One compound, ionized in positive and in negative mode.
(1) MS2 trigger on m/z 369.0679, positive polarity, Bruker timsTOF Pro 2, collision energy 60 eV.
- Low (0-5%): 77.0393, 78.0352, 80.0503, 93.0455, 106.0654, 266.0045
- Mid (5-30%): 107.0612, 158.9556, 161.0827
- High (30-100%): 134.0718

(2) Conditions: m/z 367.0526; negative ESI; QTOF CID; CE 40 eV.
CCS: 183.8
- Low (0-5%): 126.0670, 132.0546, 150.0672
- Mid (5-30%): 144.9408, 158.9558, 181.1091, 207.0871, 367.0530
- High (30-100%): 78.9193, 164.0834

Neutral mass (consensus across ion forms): 368.0606 from 369.0679 as [M+H]+, 368.0599 from 367.0526 as [M-H]-
Q: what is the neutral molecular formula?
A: C13H17BrN6O2
Q: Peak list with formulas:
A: from the [M-H]- precursor, 207.0871 C9H11N4O2-, 164.0834 C8H10N3O-, 158.9558 C4H4BrN2-, 144.9408 C3H2BrN2-, 78.9193 Br-
Q: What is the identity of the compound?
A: 2-(4-bromo-1H-pyrazol-1-yl)-N-[2-(methoxymethyl)-5H,6H,7H,8H-[1,2,4]triazolo[1,5-a]pyridin-6-yl]acetamide
Q: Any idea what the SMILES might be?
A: COCc1nc2n(n1)CC(NC(=O)Cn1cc(Br)cn1)CC2
